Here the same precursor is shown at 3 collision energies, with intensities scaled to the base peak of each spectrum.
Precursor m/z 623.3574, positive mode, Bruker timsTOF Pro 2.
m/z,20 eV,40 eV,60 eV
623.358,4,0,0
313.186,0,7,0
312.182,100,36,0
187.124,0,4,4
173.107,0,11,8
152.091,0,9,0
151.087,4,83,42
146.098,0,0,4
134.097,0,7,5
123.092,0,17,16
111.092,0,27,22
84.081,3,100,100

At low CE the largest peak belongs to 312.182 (C17H22N5O+); by high CE, 84.081 (C5H10N+) is largest.
adduct: [2M+H]+
fragments: 312.182 C17H22N5O+; 84.081 C5H10N+
formula: C17H21N5O
smiles: Cc1ccc2c(c1)CCN2C(=O)c1cn(CC2CCCN2)nn1
name: 5-methyl-1-{1-[(pyrrolidin-2-yl)methyl]-1H-1,2,3-triazole-4-carbonyl}-2,3-dihydro-1H-indole
